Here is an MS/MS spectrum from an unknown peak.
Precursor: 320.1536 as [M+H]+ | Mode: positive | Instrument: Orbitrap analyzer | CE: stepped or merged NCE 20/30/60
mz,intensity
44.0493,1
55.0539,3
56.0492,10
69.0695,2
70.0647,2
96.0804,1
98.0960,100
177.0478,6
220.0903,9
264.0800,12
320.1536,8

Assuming [M+H]+, subtracting the adduct gives 320.1536 - 1.0073 = 319.1463 Da for the neutral.
Accurate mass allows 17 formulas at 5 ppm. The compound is C15H21N5OS (-1.1 ppm, 8 rings plus double bonds).
Fragment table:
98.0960 C6H12N+, loss of C9H10N4OS
56.0492 C3H6N+, loss of C12H16N4OS
The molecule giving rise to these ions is COc1ccc(-c2nnc(SCCN3CCCC3)n2N)cc1 (C15H21N5OS).
